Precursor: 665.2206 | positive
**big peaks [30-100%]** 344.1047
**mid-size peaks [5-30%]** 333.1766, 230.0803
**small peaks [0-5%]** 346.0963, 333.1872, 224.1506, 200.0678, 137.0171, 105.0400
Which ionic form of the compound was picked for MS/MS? [2M+Na]+. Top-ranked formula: C15H19N3O3S. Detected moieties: amide, methoxy, thioether, benzene ring, imidazole. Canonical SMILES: COc1ccc(OC)c(NC(=O)C(C)Sc2nccn2C)c1. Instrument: Bruker timsTOF Pro 2. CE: stepped 20/40/60 eV. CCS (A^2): 243.6.
